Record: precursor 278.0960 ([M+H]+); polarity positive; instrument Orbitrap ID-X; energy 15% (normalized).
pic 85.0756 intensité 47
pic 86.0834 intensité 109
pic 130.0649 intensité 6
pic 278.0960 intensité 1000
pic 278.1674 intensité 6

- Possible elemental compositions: C7H14F3N3O5 (+0.6 ppm), C13H15N3O2S (+0.8 ppm), C12H17ClFNO3 (+2.3 ppm); 15 CHNOPSFCl formulas within 5 ppm
- Best-fit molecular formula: C13H15N3O2S
- SMILES: O=S(=O)(c1cccc2ncccc12)N1CCNCC1
